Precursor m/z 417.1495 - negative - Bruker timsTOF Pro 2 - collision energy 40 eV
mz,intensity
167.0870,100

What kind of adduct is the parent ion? [M+HCOO]-. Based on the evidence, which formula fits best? C20H24N2O3S. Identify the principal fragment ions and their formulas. 167.0870 C13H11-. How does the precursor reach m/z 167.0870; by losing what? C8H14N2O5S. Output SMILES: S1(=O)(=O)CCN(CCNC(=O)C(c2ccccc2)c2ccccc2)CC1.
